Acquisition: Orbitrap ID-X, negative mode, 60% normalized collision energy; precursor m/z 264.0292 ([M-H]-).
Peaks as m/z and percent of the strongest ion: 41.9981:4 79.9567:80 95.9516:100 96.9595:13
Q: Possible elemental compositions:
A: C6H13ClFNO7 (+0.1 ppm), C16H8FNS (+1.2 ppm), C7H11N3O6S (-1.4 ppm), C8H12FN3O2S2 (+3.7 ppm), C7H9ClFN5O3 (-5.0 ppm); 19 CHNOPSFCl formulas within 5 ppm
Q: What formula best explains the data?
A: C7H11N3O6S
Q: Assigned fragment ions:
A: 96.9595 HO4S-; 95.9516 O4S-; 79.9567 O3S-; 41.9981 CNO-
Q: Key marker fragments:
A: 96.9595 = hydrogen sulfate; 79.9567 = SO3 radical anion; 41.9981 = cyanate
Q: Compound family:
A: Carboxylic acids and derivatives / Amino acids, peptides, and analogues
Q: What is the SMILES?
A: OS(=O)(=O)ON1C(=O)N2CC1CCC2C(N)=O
Q: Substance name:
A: Avibactam
